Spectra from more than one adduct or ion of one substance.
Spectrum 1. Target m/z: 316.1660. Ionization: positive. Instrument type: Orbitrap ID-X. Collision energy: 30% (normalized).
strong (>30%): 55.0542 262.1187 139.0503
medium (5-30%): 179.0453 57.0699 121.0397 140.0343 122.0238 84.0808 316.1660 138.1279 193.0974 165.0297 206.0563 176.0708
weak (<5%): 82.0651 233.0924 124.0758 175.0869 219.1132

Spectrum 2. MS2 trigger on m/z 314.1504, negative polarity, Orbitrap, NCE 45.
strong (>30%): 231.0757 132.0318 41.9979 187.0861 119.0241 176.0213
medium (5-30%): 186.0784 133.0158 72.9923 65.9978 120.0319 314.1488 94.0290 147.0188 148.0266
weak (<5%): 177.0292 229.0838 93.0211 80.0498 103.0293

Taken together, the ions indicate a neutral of 315.1587 from 316.1660 as [M+H]+, 315.1577 from 314.1504 as [M-H]-.
- What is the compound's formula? C17H21N3O3
- What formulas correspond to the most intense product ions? from the [M+H]+ precursor, 262.1187 C13H16N3O3+; 139.0503 C6H7N2O2+; 121.0397 C6H5N2O+; 57.0699 C4H9+; 55.0542 C4H7+
- Best-matching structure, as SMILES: c1cnc(OCC2CC2)cc1C(=O)Nc1cc(C(C)(C)C)no1
